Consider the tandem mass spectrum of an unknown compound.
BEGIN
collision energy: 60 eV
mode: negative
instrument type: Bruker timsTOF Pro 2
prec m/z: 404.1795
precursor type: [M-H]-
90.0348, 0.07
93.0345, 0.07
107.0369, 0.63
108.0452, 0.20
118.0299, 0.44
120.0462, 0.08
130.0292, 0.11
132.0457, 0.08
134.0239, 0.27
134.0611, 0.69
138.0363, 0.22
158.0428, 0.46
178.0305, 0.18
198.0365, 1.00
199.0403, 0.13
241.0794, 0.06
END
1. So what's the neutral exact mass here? 405.1864
2. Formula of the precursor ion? C21H24F2N3O3-
3. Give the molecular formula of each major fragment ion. 158.0428 C7H6F2NO-; 134.0611 C8H8NO-; 134.0239 C7H4NO2-; 118.0299 C7H4NO-; 107.0369 C6H5NO-
4. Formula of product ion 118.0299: C7H4NO-
5. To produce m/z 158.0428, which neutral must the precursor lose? C14H18N2O2
6. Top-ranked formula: C21H25F2N3O3
7. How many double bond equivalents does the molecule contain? 10
8. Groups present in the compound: amide; tertiary amine; aniline nitrogen; benzene ring; piperazine
9. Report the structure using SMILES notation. CCOc1ccccc1N1CCN(CC(=O)Nc2ccc(OC(F)F)cc2)CC1
